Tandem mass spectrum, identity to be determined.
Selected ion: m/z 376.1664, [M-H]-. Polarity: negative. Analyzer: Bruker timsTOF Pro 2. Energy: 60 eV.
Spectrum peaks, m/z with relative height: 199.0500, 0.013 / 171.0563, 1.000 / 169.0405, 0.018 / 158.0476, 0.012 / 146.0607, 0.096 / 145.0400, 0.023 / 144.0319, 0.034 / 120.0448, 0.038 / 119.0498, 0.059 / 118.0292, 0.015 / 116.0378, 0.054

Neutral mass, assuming [M-H]-: 376.1664 + 1.0073 = 377.1737 Da.
For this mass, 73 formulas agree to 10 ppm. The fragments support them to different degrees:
C12H21F2N9O3 +0.4 ppm, 100%
C22H23N3O3 -0.7 ppm, 100%
C17H24ClN7O +1.6 ppm, 100%
Coverage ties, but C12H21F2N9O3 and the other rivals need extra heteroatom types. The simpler C22H23N3O3 is right (-0.7 ppm; RDBE 13).
Consistent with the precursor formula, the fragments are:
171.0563 C10H7N2O-, loss of C12H15NO2
146.0607 C9H8NO-, loss of C13H14N2O2
144.0319 C8H4N2O-, loss of C14H18NO2
119.0498 C8H7O-, loss of C14H15N3O2
116.0378 C7H4N2-, loss of C15H18NO3
Substructures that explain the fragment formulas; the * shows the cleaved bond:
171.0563 *CCc1nc2ccccc2c(=O)[nH]1
146.0607 *CN(*)Cc1ccc(OC)cc1
144.0319 *c1nc2ccccc2c(=O)[nH]1
119.0498 *Cc1ccc(OC)cc1
Candidate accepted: n1c(CCC(=O)N(CC=C)Cc2ccc(OC)cc2)[nH]c(=O)c2ccccc12, C22H23N3O3.
